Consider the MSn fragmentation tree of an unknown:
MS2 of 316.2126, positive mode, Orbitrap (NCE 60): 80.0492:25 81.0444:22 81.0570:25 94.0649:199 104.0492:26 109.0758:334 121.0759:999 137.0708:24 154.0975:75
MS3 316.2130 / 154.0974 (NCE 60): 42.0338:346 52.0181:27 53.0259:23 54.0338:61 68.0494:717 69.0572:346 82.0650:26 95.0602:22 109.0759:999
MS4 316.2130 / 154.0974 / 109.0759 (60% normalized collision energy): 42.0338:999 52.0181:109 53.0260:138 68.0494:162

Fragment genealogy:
C17H26N5O+, minus C10H14N2 gives C7H12N3O+, minus CH3NO gives C6H9N2+
Adduct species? [M+H]+
Which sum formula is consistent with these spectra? C17H25N5O
Identify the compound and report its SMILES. C1Cc2cnn(C(C)C)c2C(NC(=O)Cc2c(C)n[nH]c2C)C1
